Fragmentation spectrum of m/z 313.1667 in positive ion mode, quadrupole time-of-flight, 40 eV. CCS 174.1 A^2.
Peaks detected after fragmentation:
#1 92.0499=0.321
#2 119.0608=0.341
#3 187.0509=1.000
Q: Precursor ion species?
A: [M+H]+
Q: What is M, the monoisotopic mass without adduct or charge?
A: 312.1586
Q: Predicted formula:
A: C17H20N4O2
Q: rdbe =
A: 10
Q: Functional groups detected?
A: amide; secondary amine; pyridine; pyrrolidine; pyrimidine
Q: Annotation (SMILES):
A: Cc1ccn2c(=O)c(C(=O)N3C4CCNCC3CC4)cnc2c1
